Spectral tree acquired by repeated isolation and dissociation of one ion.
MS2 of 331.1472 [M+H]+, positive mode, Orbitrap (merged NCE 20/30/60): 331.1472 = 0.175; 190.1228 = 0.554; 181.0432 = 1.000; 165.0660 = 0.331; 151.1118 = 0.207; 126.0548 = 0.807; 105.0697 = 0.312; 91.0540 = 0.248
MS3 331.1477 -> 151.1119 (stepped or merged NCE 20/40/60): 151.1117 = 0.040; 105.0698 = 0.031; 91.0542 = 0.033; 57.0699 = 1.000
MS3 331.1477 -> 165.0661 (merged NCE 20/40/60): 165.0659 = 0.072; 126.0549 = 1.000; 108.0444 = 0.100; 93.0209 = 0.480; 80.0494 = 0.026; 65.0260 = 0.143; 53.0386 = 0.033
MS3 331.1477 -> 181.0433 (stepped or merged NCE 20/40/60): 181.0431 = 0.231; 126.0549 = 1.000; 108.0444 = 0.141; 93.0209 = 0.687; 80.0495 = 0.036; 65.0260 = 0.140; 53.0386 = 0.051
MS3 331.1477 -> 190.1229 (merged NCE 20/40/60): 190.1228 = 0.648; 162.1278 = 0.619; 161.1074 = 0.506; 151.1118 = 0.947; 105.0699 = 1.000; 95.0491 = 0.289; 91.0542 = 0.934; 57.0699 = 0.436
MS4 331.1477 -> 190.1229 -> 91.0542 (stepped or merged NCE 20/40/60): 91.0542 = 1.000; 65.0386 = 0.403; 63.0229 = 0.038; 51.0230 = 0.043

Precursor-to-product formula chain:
C18H23N2O2S+ -(C8H8N2OS)-> C10H15O+
C18H23N2O2S+ -(C10H14O)-> C8H9N2OS+
FORMULA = C18H22N2O2S
CLASS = Phenylpropanes
SMILES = COc1cccc(N(C)C(=S)Oc2cccc(C(C)(C)C)c2)n1
NAME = Pyributicarb
